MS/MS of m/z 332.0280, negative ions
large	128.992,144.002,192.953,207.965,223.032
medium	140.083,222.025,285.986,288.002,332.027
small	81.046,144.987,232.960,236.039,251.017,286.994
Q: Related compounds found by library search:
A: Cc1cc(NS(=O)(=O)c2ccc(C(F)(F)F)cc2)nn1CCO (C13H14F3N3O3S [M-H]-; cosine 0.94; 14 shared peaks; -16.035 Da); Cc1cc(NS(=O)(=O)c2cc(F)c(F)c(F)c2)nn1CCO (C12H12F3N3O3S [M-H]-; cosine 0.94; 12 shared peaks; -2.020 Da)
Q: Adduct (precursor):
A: [M-H]-
Q: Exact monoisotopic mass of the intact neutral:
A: 333.0350
Q: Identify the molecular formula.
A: C12H13ClFN3O3S
Q: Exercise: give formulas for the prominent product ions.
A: 288.002 C10H8ClFN3O2S-; 285.986 C10H6ClFN3O2S-; 207.965 C6H4ClFNO2S-; 192.953 C6H3ClFO2S-; 128.992 C6H3ClF-
Q: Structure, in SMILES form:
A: Clc1cc(F)cc(S(=O)(=O)Nc2cc(C)n(CCO)n2)c1
Q: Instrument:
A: Bruker timsTOF Pro 2
Q: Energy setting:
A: 40 eV
Q: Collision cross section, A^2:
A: 171.6
